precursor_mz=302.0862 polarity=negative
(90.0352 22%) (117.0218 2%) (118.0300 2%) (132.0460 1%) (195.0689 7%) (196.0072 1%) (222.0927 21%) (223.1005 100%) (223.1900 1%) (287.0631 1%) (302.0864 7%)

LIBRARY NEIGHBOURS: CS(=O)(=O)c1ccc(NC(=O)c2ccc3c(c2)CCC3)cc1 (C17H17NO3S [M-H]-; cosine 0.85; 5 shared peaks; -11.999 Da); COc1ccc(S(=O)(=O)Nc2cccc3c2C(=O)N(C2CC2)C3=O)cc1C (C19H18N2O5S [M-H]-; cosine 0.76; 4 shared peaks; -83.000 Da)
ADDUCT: [M-H]-
CANDIDATE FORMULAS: C16H15ClFN3 (-1.2 ppm), C16H17NO3S (+1.9 ppm), C11H17F4NO2S (+6.1 ppm), C8H14ClN9O2 (-8.0 ppm), C10H17ClF3N3O2 (-8.8 ppm); 45 CHNOPSFCl formulas within 10 ppm
FORMULA: C16H17NO3S
FRAGMENTS: 223.1005 C15H13NO-, 222.0927 C15H12NO-, 90.0352 C6H4N-
GROUPS: amide; sulfone; benzene ring
SMILES: CCc1ccc(C(=O)Nc2cccc(S(C)(=O)=O)c2)cc1
NAME: 4-ethyl-N-(3-methanesulfonylphenyl)benzamide
INSTRUMENT: Bruker timsTOF Pro 2
COLLISION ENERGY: 40 eV
CCS: 177.7
